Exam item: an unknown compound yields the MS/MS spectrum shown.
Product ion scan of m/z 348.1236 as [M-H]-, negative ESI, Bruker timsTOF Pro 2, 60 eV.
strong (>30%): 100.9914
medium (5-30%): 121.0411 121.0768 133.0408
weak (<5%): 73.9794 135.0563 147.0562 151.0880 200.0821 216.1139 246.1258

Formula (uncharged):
C16H20ClN5O2
Molecular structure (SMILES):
O=C(c1c[nH]nc1C1CCOCC1)N1CCC(n2cc(Cl)cn2)C1
